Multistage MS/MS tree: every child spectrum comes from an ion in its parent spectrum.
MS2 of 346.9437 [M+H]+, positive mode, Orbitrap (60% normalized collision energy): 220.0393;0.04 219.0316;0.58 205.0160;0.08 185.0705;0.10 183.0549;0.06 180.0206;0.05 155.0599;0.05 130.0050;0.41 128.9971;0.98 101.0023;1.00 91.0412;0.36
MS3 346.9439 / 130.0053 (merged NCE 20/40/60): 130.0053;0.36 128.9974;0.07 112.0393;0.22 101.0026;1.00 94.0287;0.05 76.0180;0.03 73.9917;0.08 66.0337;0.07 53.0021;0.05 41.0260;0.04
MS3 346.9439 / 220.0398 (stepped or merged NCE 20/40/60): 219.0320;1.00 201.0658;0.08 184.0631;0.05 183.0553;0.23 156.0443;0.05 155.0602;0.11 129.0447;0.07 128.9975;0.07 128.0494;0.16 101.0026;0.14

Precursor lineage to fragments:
C11H9ClIN2O+, minus C6H4IN gives C5H5ClNO+
C11H9ClIN2O+, minus I gives C11H9ClN2O+
1. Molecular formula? C11H8ClIN2O
2. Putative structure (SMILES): Cc1nc(I)ccc1Oc1ccnc(Cl)c1
